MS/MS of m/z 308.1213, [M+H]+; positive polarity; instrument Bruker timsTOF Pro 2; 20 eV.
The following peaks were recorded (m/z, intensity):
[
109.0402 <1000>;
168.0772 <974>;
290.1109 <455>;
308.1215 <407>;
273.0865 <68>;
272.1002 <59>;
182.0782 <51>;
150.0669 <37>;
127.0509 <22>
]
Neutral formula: C15H15F2N3O2. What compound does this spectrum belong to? 5-(2,5-difluorophenyl)-1-(1-methyl-1H-imidazole-4-carbonyl)pyrrolidin-3-ol. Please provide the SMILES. Cn1cnc(C(=O)N2CC(O)CC2c2cc(F)ccc2F)c1.
